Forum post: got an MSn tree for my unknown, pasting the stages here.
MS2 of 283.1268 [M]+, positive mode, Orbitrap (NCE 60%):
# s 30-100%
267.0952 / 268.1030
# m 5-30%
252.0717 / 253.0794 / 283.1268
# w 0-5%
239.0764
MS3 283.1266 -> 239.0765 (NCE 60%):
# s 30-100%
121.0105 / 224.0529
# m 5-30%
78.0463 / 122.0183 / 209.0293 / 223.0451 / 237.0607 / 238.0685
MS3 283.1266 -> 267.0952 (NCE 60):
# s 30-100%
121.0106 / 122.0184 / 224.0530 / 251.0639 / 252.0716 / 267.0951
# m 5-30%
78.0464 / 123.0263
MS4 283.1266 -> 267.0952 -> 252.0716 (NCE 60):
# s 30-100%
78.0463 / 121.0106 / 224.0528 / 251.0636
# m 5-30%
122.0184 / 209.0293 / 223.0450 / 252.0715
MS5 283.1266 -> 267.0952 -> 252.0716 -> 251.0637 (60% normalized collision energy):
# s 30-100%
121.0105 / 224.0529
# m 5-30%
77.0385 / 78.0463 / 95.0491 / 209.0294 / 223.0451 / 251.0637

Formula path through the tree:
C17H19N2S+ -(C2H6N)-> C15H13NS+
C17H19N2S+ -(CH4)-> C16H15N2S+ -(CH3)-> C15H12N2S+ -(H)-> C15H11N2S+
{"formula": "C17H19N2S+", "class": "Organoheterocyclic compounds / Benzothiazoles", "smiles": "Cc1ccc2c(c1)sc(-c1ccc(N(C)C)cc1)[n+]2C"}
